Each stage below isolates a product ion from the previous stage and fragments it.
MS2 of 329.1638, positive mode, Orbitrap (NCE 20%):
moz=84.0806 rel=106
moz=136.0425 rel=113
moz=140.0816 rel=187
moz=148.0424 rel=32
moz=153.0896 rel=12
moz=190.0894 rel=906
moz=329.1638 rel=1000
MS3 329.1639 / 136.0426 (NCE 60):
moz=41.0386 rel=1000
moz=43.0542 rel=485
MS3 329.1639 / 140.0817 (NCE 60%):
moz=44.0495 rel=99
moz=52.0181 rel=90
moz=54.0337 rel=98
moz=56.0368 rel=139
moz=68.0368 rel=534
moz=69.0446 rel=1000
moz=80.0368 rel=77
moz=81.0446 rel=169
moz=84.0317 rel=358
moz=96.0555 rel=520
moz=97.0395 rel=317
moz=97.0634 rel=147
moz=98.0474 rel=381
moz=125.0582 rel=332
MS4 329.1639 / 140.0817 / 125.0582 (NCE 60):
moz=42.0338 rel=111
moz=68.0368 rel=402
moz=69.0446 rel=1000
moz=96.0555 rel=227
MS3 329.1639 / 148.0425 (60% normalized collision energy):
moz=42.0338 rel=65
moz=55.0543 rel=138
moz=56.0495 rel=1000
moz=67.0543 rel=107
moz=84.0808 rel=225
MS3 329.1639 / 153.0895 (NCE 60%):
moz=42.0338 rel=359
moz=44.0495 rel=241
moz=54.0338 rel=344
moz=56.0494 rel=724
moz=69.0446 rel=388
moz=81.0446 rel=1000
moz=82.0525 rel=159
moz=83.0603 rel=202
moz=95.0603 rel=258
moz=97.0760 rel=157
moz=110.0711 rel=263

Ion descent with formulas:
C14H25N4O3S+, minus C10H15N3O gives C4H10NO2S+
C14H25N4O3S+, minus C8H15NO2S gives C6H10N3O+, minus CH3 gives C5H7N3O+
C14H25N4O3S+, minus C9H15N3O gives C5H10NO2S+
C14H25N4O3S+, minus C7H14NO2S gives C7H11N3O+
Q: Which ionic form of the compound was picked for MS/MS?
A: [M+H]+
Q: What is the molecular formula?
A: C14H24N4O3S
Q: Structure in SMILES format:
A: CCCS(=O)(=O)N1CCCC(Oc2nccnc2N(C)C)C1
